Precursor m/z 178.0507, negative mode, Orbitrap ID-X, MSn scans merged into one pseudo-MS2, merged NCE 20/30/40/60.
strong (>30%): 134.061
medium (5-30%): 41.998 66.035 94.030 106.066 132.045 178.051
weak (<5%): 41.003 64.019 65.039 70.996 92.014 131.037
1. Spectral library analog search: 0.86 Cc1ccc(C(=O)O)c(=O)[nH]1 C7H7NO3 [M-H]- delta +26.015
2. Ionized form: [M-H]-
3. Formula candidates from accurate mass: C7H11F2NS (-0.3 ppm), C9H9NO3 (-1.5 ppm), C4H10ClN5O (+3.3 ppm)
4. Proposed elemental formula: C9H9NO3
5. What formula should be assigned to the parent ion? C9H8NO3-
6. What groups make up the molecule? carboxylic acid, pyridine
7. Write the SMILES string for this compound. O=C(O)c1cc(C2CC2)[nH]c(=O)c1
